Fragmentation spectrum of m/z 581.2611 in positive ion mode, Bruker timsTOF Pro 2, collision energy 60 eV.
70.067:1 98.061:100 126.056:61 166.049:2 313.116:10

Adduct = [2M+H]+
Neutral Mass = 290.1267
Formula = C15H18N2O4
Smiles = O=C(CN1CCCC1=O)NC(Cc1ccccc1)C(=O)O
Name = (2R)-2-[2-(2-oxopyrrolidin-1-yl)acetamido]-3-phenylpropanoic acid
